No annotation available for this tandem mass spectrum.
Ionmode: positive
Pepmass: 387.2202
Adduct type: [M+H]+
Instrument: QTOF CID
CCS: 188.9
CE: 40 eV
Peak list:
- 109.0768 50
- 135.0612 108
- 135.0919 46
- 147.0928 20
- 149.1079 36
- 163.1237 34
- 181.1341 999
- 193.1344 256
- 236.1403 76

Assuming [M+H]+, what neutral mass results? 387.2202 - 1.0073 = 386.2129 Da.
65 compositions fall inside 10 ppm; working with C21H27FN4O2 (+2.9 ppm; RDBE 10).
Peak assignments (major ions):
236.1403 C12H18N3O2+, loss of C9H10FN
181.1341 C10H17N2O+, loss of C11H11FN2O
163.1237 C7H16FN2O+, loss of C14H12N2O
135.0919 C8H11N2+, loss of C13H17FN2O2
135.0612 C9H8F+, loss of C12H20N4O2
Identified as CCn1nccc1C1OCCCC1CNC(=O)NC1c2ccccc2CC1F (molecular formula C21H27FN4O2).
